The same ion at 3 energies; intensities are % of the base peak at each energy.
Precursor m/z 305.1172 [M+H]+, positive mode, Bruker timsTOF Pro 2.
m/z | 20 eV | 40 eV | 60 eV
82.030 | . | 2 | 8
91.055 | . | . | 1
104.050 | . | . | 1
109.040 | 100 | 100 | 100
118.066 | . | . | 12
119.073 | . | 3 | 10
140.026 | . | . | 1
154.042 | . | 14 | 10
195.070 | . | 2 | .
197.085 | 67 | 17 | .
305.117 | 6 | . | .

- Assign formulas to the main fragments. 197.085 C10H14ClN2+; 154.042 C8H9ClN+; 118.066 C8H8N+; 109.040 C5H5N2O+
- Which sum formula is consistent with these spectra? C15H17ClN4O
- Putative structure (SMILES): c1ccc(Cl)cc1N1CCN(C(=O)c2cn[nH]c2C)CC1
